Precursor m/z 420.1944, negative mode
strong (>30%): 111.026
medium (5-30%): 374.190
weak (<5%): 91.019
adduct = [M+HCOO]-
candidate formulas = C13H26FN9OS (-0.8 ppm), C11H29N5O9 (-0.9 ppm), C20H26FN3O3 (+1.0 ppm), C20H26F5N (-6.2 ppm), C17H30FN3O3S (-8.0 ppm); 61 CHNOPSFCl formulas within 10 ppm
formula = C20H26FN3O3
fragments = 374.190 C20H25FN3O3-, 111.026 C6H4FO-
smiles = CC(CNC(=O)C1CCOC1c1ccnn1C(C)C)Oc1ccccc1F
instrument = Bruker timsTOF Pro 2
collision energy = 20/40/60 eV combined
ccs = 202.8
